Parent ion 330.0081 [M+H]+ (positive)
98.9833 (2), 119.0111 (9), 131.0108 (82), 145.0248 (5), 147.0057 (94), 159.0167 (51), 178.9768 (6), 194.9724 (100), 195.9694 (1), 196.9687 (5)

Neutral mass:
329.0003
Possible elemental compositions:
C15H5ClFN3O3 (+1.4 ppm), C10H10F3NO4S2 (+1.5 ppm), C7H15Cl2F2N3OS2 (+2.0 ppm), C6H15ClF2N3O2PS2 (+2.5 ppm); 87 CHNOPSFCl formulas within 10 ppm
What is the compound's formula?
C10H10F3NO4S2
Label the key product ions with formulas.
194.9724 C6H2F3O2S+; 178.9768 C6H2F3OS+; 131.0108 C6H2F3+
Which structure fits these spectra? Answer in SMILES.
c1(F)c(S(=O)(=O)N2CC(S(C)(=O)=O)C2)ccc(F)c1F
Title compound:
3-methanesulfonyl-1-(2,3,4-trifluorobenzenesulfonyl)azetidine
MS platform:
Bruker timsTOF Pro 2
Collision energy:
40 eV
CCS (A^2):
160.7
